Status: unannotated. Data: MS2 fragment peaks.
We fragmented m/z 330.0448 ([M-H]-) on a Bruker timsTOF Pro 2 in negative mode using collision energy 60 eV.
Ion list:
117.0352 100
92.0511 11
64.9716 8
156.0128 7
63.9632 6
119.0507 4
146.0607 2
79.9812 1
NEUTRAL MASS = 331.0514
PRECURSOR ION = C16H12NO5S-
FORMULA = C16H13NO5S
RDBE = 11
GROUPS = carboxylic acid, sulfonamide, benzene ring, furan
NAME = 3-{[(1-benzofuran-2-yl)methyl]sulfamoyl}benzoic acid
SMILES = O=C(O)c1cccc(S(=O)(=O)NCc2cc3ccccc3o2)c1
